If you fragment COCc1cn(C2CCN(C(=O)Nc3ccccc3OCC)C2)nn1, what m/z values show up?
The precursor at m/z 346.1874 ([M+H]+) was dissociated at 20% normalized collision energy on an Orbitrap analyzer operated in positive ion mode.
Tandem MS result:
70.0649 774 C4H8N+
96.0441 177 C5H6NO+
112.0390 223
123.0914 144
153.0656 79
181.0970 999 C9H13N2O2+
233.1283 143 C13H17N2O2+
346.1864 86 C17H24N5O3+
